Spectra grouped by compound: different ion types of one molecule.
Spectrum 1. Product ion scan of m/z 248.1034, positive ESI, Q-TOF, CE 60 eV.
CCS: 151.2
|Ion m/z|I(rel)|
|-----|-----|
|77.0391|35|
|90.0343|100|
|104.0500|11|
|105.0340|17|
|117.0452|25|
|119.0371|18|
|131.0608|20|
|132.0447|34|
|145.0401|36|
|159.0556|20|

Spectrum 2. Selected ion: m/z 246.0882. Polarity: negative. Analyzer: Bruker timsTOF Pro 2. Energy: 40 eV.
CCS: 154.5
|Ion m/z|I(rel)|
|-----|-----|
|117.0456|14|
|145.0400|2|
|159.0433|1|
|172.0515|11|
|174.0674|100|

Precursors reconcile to 247.0961 from 248.1034 as [M+H]+; 247.0955 from 246.0882 as [M-H]-.
FORMULA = C12H13N3O3
FRAGMENTS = from the [M-H]- precursor, 174.0674 C9H8N3O-; 172.0515 C9H6N3O-; 117.0456 C7H5N2-
SMILES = c12ccccc1c(=O)[nH]c(N(C)CCC(=O)O)n2
